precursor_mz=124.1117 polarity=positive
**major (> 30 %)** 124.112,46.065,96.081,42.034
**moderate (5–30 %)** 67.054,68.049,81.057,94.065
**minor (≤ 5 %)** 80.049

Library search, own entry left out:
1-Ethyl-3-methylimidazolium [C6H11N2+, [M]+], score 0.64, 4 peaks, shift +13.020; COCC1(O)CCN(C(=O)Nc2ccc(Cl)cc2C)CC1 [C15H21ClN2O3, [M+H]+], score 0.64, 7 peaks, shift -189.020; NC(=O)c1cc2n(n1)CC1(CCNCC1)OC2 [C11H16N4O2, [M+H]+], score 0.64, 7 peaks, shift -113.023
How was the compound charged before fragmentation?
[M+H-H2O]+
Provide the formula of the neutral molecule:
C8H15NO
Neutral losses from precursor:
C2H4 (ethylene) to 96.081
How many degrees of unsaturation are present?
2
Class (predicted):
Alkaloids and derivatives > Tropane alkaloids
Inferred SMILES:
C1C(O)CC2CCC1N2C
So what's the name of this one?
Tropine
Which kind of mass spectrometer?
Orbitrap ID-X, MSn scans merged into one pseudo-MS2
Which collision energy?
stepped or merged NCE 20/40/45/60
